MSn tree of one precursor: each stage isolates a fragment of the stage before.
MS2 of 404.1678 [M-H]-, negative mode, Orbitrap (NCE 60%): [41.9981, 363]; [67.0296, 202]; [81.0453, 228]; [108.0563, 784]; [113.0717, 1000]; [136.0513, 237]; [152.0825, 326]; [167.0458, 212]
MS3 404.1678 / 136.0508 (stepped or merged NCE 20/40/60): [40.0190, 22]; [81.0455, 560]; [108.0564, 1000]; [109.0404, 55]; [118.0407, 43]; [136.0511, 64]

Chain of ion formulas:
C17H22N7O5-, minus C11H16N4O4 gives C6H6N3O-
Neutral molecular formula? C17H23N7O5. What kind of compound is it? Organic acids and derivatives > Carboxylic acids and derivatives > Amino acids, peptides, and analogues. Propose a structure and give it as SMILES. CN1C(=O)CC(C(=O)NC(Cc2cnc[nH]2)C(=O)N2CCCC2C(N)=O)NC1=O. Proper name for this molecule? Taltirelin.
